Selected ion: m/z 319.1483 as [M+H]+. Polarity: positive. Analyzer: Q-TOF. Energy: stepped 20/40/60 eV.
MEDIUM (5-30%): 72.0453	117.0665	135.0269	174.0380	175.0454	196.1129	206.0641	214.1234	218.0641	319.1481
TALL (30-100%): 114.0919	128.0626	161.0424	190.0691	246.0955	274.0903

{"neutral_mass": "318.1402", "neutral_losses": "C2H7N (dimethylamine or ethylamine) to 274.0903", "formula": "C17H22N2O2S", "groups": "amide, benzene ring, thiazole", "smiles": "CCc1sc(=O)n(CCCC(=O)N(C)C)c1-c1ccccc1"}
